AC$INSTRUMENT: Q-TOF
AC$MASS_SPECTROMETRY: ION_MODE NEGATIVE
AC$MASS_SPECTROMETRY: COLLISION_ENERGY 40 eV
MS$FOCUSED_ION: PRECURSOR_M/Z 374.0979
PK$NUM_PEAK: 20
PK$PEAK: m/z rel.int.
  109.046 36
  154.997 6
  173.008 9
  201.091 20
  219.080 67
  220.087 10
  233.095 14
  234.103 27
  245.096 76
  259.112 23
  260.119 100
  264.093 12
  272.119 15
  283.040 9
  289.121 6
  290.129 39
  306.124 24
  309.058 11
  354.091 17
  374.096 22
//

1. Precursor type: [M-H]-
2. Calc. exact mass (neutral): 375.1053
3. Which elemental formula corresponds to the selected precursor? C18H17FN3O3S-
4. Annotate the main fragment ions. 354.091 C18H16N3O3S-, 173.008 C7H6FO2S-, 154.997 C7H4FOS-, 109.046 C7H6F-
5. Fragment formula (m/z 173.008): C7H6FO2S-
6. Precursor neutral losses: FH (hydrogen fluoride) to 354.091
7. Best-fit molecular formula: C18H18FN3O3S
8. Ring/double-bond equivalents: 11
9. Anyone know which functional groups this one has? aniline nitrogen, sulfonamide, benzene ring, imidazole, aryl fluoride
10. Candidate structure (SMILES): Cc1cccc(S(=O)(=O)Nc2ccc3[nH]c(C4CCCO4)nc3c2)c1F
